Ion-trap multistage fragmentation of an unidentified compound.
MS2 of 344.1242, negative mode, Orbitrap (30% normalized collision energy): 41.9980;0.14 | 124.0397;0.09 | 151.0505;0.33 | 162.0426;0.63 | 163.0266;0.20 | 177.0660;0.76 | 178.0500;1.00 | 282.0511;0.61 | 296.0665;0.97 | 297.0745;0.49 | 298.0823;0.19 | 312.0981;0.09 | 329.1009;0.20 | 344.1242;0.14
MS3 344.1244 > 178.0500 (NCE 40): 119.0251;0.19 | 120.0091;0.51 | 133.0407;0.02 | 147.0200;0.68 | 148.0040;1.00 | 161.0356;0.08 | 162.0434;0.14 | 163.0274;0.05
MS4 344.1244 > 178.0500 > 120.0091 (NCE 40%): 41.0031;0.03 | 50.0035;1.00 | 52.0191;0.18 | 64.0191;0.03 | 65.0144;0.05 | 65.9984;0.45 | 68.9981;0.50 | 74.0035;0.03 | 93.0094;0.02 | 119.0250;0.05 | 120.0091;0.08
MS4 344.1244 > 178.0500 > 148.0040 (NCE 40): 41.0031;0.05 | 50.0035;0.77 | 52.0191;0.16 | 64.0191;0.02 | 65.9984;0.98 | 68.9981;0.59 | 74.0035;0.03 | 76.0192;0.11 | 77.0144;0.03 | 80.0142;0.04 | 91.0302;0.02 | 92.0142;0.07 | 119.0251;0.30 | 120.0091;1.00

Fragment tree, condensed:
C17H18N3O5- -(C8H10N2O2)-> C9H8NO3- -(C3H6O)-> C6H2NO2-
C17H18N3O5- -(C8H10N2O2)-> C9H8NO3- -(C2H6)-> C7H2NO3-
adduct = [M-H]-
formula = C17H19N3O5
smiles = COc1cc(OC)c(OC)cc1C=NNC(=O)c1ccc(=O)n(C)c1
